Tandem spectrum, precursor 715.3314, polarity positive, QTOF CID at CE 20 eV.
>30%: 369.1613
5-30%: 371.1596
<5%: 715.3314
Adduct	[2M+Na]+
Formula	C19H26N2O2S
